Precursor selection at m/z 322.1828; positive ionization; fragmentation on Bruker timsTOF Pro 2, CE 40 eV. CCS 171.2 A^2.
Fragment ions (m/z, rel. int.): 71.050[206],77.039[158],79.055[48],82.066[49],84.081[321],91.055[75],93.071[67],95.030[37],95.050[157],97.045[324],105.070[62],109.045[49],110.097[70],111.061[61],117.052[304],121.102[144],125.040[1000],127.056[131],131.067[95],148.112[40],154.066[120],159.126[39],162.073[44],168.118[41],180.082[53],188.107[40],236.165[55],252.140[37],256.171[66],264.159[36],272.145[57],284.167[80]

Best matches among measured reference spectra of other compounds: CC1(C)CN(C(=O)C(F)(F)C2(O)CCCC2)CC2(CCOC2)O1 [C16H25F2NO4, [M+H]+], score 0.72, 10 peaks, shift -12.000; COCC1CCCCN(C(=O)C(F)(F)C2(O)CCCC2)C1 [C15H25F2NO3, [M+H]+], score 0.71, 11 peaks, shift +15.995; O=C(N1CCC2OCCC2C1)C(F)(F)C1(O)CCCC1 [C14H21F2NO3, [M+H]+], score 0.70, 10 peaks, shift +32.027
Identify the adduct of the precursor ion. [M+H]+
Neutral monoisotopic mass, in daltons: 321.1752
Determine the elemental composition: C15H25F2NO4
Annotated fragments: 154.066 C8H9FNO+; 131.067 C7H9F2+; 127.056 C7H8FO+; 125.040 C7H6FO+; 117.052 C6H7F2+; 95.050 C6H7O+; 84.081 C5H10N+; 71.050 C4H7O+
Assigned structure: N1(C(=O)C(F)(F)C2(O)CCCC2)CC(COC)OC(C)(C)C1
